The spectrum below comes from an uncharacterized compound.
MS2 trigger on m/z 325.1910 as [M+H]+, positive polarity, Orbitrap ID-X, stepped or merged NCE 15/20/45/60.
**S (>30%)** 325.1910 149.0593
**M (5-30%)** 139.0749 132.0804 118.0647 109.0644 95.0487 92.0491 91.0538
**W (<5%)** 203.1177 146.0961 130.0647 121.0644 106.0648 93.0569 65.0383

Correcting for [M+H]+, the parent compound comes out at 325.1910 - 1.0073 = 324.1837 Da.
Candidates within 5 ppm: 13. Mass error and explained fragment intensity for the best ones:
C20H24N2O2 -0.2 ppm, 100%
C13H24N8S -2.3 ppm, 48%
C15H25ClN6 +2.5 ppm, 51%
C17H25FN2O3 -3.7 ppm, 100%
C13H21FN8O +4.6 ppm, 61%
Candidate C20H24N2O2 preferred (-0.2 ppm, RDBE 10); candidates such as C17H25FN2O3 achieve the same coverage only with more heteroatom kinds.
Main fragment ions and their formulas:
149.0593 C9H9O2+, loss of C11H16N2
132.0804 C9H10N+, loss of C11H15NO2
118.0647 C8H8N+, loss of C12H17NO2
109.0644 C7H9O+, loss of C13H16N2O
95.0487 C6H7O+, loss of C14H18N2O
92.0491 C6H6N+, loss of C14H19NO2
91.0538 C7H7+, loss of C13H18N2O2
Formula C20H24N2O2 - structure COc1cc(C(=O)N2CCC(Cc3cccnc3)CC2)ccc1C.
